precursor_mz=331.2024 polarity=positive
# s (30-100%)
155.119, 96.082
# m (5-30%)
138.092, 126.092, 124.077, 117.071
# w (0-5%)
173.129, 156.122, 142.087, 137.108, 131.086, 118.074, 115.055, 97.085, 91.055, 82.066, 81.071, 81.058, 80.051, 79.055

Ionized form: [M+H]+
Suggest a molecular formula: C19H26N2O3
Fragment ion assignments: 155.119 C8H15N2O+; 117.071 C9H9+; 96.082 C6H10N+
Diagnostic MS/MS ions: 91.055 = benzyl/tropylium
Elucidated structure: CNC(=O)CC1(O)CCCN(C(=O)CCC=Cc2ccccc2)C1
Which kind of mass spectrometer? Bruker timsTOF Pro 2
Energy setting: 40 eV
CCS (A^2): 172.2
